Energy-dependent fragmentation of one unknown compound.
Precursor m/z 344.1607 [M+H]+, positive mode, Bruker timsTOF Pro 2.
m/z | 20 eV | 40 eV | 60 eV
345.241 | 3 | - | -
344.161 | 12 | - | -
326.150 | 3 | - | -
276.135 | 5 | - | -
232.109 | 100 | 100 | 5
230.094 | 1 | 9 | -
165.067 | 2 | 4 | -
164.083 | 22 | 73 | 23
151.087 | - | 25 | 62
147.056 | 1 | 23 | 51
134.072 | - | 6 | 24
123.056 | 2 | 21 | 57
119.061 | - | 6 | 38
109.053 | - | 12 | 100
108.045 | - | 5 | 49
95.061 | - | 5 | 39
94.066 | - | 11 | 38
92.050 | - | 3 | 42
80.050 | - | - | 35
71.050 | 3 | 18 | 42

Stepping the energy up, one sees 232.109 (C12H14N3O2+) lose its lead to 109.053 (C6H7NO+).
{"fragments": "232.109 C12H14N3O2+; 164.083 C8H10N3O+; 147.056 C8H7N2O+; 123.056 C6H7N2O+; 109.053 C6H7NO+; 108.045 C6H6NO+; 95.061 C5H7N2+; 94.066 C6H8N+", "formula": "C18H21N3O4", "smiles": "O=C(CC1CCCO1)Nc1ccc(OCc2noc(C3CC3)n2)cc1"}
